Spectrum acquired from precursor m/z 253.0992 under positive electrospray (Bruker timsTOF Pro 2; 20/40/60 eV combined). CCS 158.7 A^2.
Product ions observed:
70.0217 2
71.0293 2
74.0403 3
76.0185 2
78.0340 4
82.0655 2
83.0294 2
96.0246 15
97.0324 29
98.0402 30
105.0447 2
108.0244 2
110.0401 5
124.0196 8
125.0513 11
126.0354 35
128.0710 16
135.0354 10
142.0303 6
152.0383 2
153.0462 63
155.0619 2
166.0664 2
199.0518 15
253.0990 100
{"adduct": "[M+H]+", "fragments": "153.0462 C7H6FN2O+, 128.0710 C6H10NO2+, 126.0354 C6H5FNO+, 98.0402 C5H5FN+, 97.0324 C5H4FN+", "formula": "C12H13FN2O3", "rdbe": "7", "groups": "carboxylic acid, amide, pyridine, aryl fluoride", "smiles": "O=C(O)CN(CC1CC1)C(=O)c1cncc(F)c1"}
